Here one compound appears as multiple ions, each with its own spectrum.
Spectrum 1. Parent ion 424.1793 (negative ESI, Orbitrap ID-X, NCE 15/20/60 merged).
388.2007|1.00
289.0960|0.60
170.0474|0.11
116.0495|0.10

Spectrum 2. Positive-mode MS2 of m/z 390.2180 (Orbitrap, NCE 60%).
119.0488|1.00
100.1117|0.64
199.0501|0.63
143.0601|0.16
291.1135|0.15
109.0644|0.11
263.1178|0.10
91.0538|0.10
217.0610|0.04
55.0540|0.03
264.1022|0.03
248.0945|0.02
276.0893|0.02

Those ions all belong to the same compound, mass 389.2099 from 424.1793 as [M+Cl]-, 389.2107 from 390.2180 as [M+H]+.
Question: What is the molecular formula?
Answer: C24H27N3O2
Question: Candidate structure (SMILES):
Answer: C1CC(C)CCN1C(=O)c1[nH]c2ccc(C)cc2c1NC(=O)c1cccc(C)c1
